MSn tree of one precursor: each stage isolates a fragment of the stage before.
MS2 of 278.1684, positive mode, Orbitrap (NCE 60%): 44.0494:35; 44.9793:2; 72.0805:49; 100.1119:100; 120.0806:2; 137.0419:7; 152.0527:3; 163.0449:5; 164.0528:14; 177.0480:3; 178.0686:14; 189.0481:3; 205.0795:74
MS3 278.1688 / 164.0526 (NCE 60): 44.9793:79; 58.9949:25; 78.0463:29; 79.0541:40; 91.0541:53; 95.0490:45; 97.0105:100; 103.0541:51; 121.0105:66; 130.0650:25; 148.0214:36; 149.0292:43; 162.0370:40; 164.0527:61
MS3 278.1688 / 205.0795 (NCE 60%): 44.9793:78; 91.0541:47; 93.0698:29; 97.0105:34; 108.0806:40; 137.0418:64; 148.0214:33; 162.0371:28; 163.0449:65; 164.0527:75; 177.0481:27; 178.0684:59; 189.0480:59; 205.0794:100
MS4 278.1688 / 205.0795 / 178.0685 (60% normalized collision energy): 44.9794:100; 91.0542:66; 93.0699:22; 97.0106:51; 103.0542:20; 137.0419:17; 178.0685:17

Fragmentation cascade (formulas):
C15H24N3S+, minus C6H14N2 gives C9H10NS+
C15H24N3S+, minus C4H11N gives C11H13N2S+, minus CHN gives C10H12NS+
Q: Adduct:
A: [M+H]+
Q: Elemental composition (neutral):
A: C15H23N3S
Q: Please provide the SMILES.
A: CCN(CC)CCNc1nc2c(C)ccc(C)c2s1
